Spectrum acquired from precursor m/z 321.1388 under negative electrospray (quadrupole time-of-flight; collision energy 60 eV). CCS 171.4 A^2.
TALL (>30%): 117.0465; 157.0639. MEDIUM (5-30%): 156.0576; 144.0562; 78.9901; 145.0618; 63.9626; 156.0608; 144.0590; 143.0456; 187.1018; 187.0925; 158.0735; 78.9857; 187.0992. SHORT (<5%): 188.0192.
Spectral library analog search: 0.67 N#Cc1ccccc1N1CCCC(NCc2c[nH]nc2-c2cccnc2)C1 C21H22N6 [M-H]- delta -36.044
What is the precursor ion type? [M-H]-
Which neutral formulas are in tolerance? C15H22N4O2S (-0.8 ppm), C13H24FN2O4P (+0.9 ppm), C12H23FN4O3S (-4.4 ppm), C13H27N2O3PS (-6.0 ppm); 38 CHNOPSFCl formulas within 10 ppm
Identify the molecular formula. C15H22N4O2S
Putative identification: 2-({[1-(ethanesulfonyl)propan-2-yl](methyl)amino}methyl)quinazolin-4-amine
Proposed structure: CCS(=O)(=O)CC(C)N(C)Cc1nc(N)c2ccccc2n1
